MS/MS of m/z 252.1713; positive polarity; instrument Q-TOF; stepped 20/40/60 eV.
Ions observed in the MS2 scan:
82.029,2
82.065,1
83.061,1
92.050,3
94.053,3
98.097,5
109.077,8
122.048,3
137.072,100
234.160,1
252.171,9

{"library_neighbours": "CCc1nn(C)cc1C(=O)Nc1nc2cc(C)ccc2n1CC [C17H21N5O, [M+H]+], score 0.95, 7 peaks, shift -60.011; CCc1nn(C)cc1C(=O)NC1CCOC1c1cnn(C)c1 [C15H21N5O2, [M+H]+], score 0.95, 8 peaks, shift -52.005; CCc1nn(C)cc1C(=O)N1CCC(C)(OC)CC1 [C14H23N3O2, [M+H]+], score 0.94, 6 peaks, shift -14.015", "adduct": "[M+H]+", "formula": "C13H21N3O2", "fragments": "137.072 C7H9N2O+, 109.077 C6H9N2+, 98.097 C6H12N+", "smiles": "CCc1nn(C)cc1C(=O)N1CCCCC1CO"}
